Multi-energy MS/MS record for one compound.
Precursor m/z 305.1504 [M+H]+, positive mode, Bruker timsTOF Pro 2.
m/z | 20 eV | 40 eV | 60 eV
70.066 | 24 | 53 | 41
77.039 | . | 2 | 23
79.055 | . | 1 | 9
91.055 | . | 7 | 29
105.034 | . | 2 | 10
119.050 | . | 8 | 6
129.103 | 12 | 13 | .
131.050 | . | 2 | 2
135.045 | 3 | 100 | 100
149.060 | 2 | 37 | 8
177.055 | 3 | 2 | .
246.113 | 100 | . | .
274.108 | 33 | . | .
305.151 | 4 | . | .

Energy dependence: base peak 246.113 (C14H16NO3+) at low CE -> 135.045 (C8H7O2+) at high CE.
Propose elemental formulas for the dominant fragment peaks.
274.108 C15H16NO4+; 246.113 C14H16NO3+; 149.060 C9H9O2+; 135.045 C8H7O2+; 129.103 C6H13N2O+; 105.034 C7H5O+; 91.055 C7H7+; 77.039 C6H5+
Give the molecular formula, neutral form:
C16H20N2O4
Compound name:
1-[3-(1,3-dioxaindan-4-yl)propanoyl]-N-methylpyrrolidine-2-carboxamide
Enter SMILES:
CNC(=O)C1CCCN1C(=O)CCc1cccc2c1OCO2
